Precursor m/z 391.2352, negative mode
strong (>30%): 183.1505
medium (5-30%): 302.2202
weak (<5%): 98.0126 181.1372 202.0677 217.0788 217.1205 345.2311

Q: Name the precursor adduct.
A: [M+HCOO]-
Q: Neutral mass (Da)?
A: 346.2369
Q: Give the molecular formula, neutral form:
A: C19H30N4O2
Q: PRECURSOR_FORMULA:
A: C20H31N4O4-
Q: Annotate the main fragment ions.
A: 183.1505 C10H19N2O-, 98.0126 C3H2N2O2-
Q: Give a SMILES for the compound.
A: Cn1cc2c(n1)CCCC2C(=O)N(CCC1CCCCC1)CC(N)=O
Q: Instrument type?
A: Bruker timsTOF Pro 2
Q: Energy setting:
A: 40 eV
Q: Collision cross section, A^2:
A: 194.4
